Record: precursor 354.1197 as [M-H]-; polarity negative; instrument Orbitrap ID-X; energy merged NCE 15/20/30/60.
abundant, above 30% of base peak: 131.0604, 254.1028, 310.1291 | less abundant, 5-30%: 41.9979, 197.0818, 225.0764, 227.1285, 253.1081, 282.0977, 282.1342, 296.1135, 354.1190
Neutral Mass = 355.1281
Precursor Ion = C17H16N5O4-
Fragments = 310.1291 C16H16N5O2-, 254.1028 C13H12N5O-, 41.9979 CNO-
Neutral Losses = CO2 (carbon dioxide) to 310.1291
Diagnostic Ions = 41.9979 = cyanate
Formula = C17H17N5O4
Rdbe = 12
Class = Organonitrogen compounds / Amines
Groups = carboxylic acid, aniline nitrogen, benzene ring, imidazole, pyrimidine
Smiles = Cc1ccccc1N1CCn2c1nc1c2c(=O)n(CC(=O)O)c(=O)n1C
